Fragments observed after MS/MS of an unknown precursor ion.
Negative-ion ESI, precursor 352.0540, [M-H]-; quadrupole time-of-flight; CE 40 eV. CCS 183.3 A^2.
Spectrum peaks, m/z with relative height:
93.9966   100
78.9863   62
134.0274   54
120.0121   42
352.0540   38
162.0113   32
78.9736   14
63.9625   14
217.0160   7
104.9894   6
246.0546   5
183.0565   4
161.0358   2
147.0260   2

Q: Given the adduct [M-H]-, what is the neutral mass? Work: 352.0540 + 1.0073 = 353.0613 Da.
Elemental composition C15H16ClN3O3S (+3.4 ppm, RDBE 9), picked from 124 formulas within 10 ppm.
Major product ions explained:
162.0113 C9H5ClN-, loss of C6H10N2O3S
134.0274 C4H8NO2S-, loss of C11H7ClN2O
120.0121 C3H6NO2S-, loss of C12H9ClN2O
93.9966 CH4NO2S-, loss of C14H11ClN2O
78.9863 CH3O2S-, loss of C14H12ClN3O
Annotated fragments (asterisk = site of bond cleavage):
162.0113 *c1ccc(Cl)c2cccnc12
93.9966 *NS(C)(=O)=O
78.9863 *S(C)(=O)=O
Which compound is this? N-[1-(5-chloroquinoline-8-carbonyl)pyrrolidin-3-yl]methanesulfonamide, C15H16ClN3O3S, SMILES CS(=O)(=O)NC1CCN(C(=O)c2ccc(Cl)c3cccnc23)C1.
Caveat: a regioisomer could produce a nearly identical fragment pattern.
